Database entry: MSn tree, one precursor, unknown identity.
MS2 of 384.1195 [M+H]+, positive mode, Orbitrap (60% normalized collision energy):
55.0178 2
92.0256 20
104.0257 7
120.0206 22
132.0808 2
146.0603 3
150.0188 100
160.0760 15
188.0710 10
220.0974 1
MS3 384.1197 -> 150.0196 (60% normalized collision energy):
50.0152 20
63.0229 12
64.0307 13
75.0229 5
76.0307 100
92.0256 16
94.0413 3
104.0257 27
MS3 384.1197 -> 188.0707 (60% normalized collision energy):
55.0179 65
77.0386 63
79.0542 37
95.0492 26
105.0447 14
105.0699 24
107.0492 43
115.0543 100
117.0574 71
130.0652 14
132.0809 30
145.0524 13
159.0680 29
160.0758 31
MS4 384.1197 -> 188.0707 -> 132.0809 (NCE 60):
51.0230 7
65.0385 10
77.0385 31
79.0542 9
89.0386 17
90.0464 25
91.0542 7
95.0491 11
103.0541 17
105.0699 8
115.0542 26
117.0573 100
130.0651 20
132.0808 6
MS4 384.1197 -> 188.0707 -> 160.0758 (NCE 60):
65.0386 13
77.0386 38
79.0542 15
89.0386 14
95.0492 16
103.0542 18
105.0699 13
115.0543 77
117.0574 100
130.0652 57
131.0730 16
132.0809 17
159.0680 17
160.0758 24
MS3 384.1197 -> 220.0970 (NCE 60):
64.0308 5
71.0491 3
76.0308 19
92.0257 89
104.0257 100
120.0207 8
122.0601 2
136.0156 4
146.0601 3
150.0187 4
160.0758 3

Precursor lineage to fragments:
C19H18N3O6+ -(C12H14N2O3)-> C7H4NO3+
C19H18N3O6+ -(C8H8N2O4)-> C11H10NO2+ -(C2O2)-> C9H10N+
C19H18N3O6+ -(C8H8N2O4)-> C11H10NO2+ -(CO)-> C10H10NO+
C19H18N3O6+ -(C7H4N2O3)-> C12H14NO3+
1. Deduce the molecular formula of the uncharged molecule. C19H17N3O6
2. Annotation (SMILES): O=C(O)c1ccccc1NC(=O)C1CCCN1C(=O)c1ccc([N+](=O)[O-])cc1
